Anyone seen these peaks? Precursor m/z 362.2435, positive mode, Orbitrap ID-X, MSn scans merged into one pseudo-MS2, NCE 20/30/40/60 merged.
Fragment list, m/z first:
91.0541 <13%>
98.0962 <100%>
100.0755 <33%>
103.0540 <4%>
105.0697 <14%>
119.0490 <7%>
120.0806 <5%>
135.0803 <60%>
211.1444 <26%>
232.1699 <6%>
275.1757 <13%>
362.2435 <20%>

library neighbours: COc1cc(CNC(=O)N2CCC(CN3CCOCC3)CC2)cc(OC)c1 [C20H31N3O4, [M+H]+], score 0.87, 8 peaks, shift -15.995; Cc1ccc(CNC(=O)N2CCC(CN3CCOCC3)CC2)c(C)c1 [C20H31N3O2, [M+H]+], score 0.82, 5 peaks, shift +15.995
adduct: [M+H]+
candidate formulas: C10H29F2N9O3 (+0.2 ppm), C20H31N3O3 (-0.9 ppm), C14H32N7O2P (+2.0 ppm); 10 CHNOPSFCl formulas within 5 ppm
formula: C20H31N3O3
precursor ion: C20H32N3O3+
diagnostic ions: 100.0755 = methylene-morpholinium; 91.0541 = benzyl/tropylium
smiles: COCc1ccc(CNC(=O)N2CCC(CN3CCOCC3)CC2)cc1
